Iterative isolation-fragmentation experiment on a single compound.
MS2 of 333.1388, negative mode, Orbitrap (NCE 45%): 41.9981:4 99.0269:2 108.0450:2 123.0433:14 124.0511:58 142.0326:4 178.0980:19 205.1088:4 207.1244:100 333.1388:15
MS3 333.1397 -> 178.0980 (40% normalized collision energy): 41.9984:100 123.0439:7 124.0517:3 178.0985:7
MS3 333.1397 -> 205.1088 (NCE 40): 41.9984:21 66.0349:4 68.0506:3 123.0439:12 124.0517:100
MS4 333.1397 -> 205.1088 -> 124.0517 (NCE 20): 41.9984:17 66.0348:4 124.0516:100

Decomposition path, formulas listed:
C16H21N4O2S- -(C7H9NOS)-> C9H12N3O-
C16H21N4O2S- -(C6H8OS)-> C10H13N4O- -(C5H7N)-> C5H6N3O-
Adduct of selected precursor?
[M-H]-
Identify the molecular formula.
C16H22N4O2S
Propose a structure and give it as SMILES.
O=C(N1CCC(n2nc(C3CC3)[nH]c2=O)CC1)C12CSC(C1)C2
